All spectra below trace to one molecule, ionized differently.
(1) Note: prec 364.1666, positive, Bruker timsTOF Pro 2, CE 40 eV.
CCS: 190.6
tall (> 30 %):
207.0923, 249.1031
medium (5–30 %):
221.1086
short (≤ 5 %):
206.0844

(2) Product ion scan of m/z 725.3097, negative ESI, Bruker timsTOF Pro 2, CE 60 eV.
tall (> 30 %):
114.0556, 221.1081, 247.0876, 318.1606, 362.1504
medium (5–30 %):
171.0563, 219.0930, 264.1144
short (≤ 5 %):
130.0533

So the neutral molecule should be 363.1593 from 364.1666 as [M+H]+, 363.1585 from 725.3097 as [2M-H]-.
{"formula": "C21H21N3O3", "fragments": "from the [M+H]+ precursor, 249.1031 C16H13N2O+, 221.1086 C15H13N2+, 207.0923 C14H11N2+", "smiles": "O=C(O)C1CCN(C(=O)CCc2nc3ccccc3n2-c2ccccc2)C1"}
